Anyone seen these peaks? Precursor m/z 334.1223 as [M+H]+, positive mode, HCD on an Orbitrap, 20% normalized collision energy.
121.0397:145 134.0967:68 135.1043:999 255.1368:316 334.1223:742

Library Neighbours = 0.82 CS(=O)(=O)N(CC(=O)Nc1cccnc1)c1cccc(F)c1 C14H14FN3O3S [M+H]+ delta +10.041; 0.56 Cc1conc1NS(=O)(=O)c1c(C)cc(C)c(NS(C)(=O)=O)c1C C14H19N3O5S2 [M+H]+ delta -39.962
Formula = C16H19N3O3S
Fragments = 255.1368 C15H17N3O+, 135.1043 C9H13N+, 134.0967 C9H12N+, 121.0397 C6H5N2O+
Smiles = Cc1ccc(C)c(N(CC(=O)Nc2cccnc2)S(C)(=O)=O)c1
